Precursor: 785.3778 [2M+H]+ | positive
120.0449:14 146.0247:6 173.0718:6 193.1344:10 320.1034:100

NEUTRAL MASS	392.1848
FORMULA	C22H24N4O3
SMILES	CCN(CC)C(=O)c1ccc(NC(=O)Cc2nn(C)c(=O)c3ccccc23)cc1
NAME	N,N-diethyl-4-[2-(3-methyl-4-oxo-3,4-dihydrophthalazin-1-yl)acetamido]benzamide
INSTRUMENT	Bruker timsTOF Pro 2
COLLISION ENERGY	60 eV
CCS	271.2
